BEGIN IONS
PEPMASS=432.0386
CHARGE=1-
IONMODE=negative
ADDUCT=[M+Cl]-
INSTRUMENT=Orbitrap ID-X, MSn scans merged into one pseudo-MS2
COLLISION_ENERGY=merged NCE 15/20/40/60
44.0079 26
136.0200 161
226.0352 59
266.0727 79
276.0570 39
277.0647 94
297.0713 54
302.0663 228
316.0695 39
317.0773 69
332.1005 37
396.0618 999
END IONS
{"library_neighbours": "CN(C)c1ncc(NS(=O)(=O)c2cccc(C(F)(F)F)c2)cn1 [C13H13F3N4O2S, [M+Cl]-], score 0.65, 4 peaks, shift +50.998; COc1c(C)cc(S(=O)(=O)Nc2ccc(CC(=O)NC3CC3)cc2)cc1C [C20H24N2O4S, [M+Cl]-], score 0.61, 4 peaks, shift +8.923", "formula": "C17H14F3N3O3S", "class": "Pyrazoles", "smiles": "O(C)c1ccc(-c2cc(C(F)F)nn2-c2ccc(S(N)(=O)=O)cc2)cc1F", "name": "Deracoxib"}
